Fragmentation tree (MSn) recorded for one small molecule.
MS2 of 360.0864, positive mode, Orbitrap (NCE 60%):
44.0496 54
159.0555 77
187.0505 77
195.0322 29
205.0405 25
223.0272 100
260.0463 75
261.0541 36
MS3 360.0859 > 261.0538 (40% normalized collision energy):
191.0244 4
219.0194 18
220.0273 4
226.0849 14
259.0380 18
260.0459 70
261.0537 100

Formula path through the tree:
C16H15ClN5O3+ -(C4H5NO2)-> C12H10ClN4O+
adduct: [M+H]+
formula: C16H14ClN5O3
smiles: NC(=O)c1ccc(NC(=O)c2ccc(Cl)c(N3CCNC3=O)c2)cn1
